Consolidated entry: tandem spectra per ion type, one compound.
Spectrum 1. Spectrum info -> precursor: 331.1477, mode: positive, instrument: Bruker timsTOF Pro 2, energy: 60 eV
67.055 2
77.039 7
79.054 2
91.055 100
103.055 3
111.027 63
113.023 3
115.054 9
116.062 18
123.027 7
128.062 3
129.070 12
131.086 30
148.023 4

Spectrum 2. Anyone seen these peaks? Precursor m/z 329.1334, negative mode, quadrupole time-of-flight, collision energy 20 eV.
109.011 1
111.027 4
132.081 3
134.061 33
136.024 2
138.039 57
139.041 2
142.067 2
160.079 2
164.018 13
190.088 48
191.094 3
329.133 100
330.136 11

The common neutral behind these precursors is 330.1404 from 331.1477 as [M+H]+; 330.1407 from 329.1334 as [M-H]-.
{"formula": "C18H22N2O2S", "fragments": "from the [M-H]- precursor, 190.088 C11H12NO2-; 164.018 C8H6NOS-; 138.039 C7H8NS-; 134.061 C8H8NO-; 111.027 C6H7S-", "smiles": "O=C(NC(CCCO)c1ccccc1)N1CCc2sccc2C1"}
